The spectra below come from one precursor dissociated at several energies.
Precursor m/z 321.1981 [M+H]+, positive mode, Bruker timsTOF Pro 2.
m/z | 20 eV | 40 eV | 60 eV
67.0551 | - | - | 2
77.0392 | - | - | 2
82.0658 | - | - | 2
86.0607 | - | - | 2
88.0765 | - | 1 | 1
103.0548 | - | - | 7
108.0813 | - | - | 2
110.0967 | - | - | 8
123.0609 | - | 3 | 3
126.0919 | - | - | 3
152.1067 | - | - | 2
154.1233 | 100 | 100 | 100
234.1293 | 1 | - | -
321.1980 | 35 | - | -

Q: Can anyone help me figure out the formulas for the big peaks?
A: 154.1233 C9H16NO+
Q: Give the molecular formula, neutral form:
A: C18H25FN2O2
Q: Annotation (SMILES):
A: O=C(NCCc1ccc(F)cc1)C1(N2CCOCC2)CCCC1
